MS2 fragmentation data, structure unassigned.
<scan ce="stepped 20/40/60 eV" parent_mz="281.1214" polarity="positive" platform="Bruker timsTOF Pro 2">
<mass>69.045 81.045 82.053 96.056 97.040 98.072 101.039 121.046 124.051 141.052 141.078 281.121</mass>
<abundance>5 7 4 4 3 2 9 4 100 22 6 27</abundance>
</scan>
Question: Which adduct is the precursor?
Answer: [M+H]+
Question: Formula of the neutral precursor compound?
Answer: C13H14F2N4O
Question: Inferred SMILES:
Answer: CC(NC(=O)Nc1cnn(C)c1)c1ccc(F)c(F)c1
Question: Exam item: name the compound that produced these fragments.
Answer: 1-[1-(3,4-difluorophenyl)ethyl]-3-(1-methyl-1H-pyrazol-4-yl)urea
